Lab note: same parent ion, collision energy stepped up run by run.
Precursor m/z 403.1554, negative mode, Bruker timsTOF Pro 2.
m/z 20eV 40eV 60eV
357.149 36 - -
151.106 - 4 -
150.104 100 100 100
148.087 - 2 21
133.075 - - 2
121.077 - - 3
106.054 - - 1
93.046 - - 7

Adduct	[M+HCOO]-
Formula	C19H23ClN4O
Smiles	O=C(NC1CC(c2ccc(Cl)cc2)C1)N1CCC(c2ccn[nH]2)CC1
